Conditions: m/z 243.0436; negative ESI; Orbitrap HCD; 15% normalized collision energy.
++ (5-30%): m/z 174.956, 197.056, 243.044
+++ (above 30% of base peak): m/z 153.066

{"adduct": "[M-H]-", "neutral_mass": "244.0518", "formula": "C9H12N2O4S", "fragments": "197.056 C8H9N2O4-; 153.066 C7H9N2O2-", "class": "Carboxylic acids and derivatives / Amino acids, peptides, and analogues", "smiles": "O=C1CCC(C(=O)N2CSCC2C(=O)O)N1", "name": "Pidotimod"}
